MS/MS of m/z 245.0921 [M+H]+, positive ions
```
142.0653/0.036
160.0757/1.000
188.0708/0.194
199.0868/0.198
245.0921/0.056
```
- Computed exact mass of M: 244.0848
- From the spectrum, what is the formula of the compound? C13H12N2O3
- Structure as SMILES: Cc1cc(C(=O)NCC(=O)O)nc2ccccc12
- Instrument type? Orbitrap ID-X
- Collision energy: NCE 30
